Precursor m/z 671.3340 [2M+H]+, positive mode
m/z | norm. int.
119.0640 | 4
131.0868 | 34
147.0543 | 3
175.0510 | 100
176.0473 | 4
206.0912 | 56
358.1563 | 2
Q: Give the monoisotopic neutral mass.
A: 335.1634
Q: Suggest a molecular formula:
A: C20H21N3O2
Q: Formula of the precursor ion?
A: C40H43N6O4+
Q: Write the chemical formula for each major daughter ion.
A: 206.0912 C10H12N3O2+, 175.0510 C9H7N2O2+, 131.0868 C10H11+
Q: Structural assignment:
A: Cc1ccn(CC(=O)N(C)C2CCCc3ccccc32)c(=O)c1C#N
Q: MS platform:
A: Bruker timsTOF Pro 2
Q: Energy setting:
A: 40 eV
Q: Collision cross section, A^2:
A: 242.6
